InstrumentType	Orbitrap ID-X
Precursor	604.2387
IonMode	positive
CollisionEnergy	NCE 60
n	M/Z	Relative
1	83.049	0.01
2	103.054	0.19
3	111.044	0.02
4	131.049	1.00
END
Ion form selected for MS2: [M+NH4]+. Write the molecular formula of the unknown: C30H34O12. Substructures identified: ester; alcohol; glycoside; benzene ring. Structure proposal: C1(OC(=O)C=Cc2ccccc2)C(OCC2OC(OC(=O)C=Cc3ccccc3)C(O)C(O)C2O)OC(C)C(O)C1O.
